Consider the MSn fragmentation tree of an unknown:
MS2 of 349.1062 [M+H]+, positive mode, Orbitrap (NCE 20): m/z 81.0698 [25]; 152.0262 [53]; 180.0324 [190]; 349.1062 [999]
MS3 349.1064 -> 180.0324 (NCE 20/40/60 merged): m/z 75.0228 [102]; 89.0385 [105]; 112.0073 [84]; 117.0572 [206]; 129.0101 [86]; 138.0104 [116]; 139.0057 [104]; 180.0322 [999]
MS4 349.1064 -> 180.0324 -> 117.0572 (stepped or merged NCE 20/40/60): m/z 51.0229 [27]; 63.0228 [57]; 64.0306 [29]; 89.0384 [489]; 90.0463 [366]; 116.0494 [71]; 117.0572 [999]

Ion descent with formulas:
C16H18ClN4O3+ -(C8H11NO3)-> C8H7ClN3+ -(ClN2)-> C8H7N+
formula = C16H17ClN4O3
smiles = O=C(NC1CCC(C(=O)O)CC1)c1cnnn1-c1ccccc1Cl
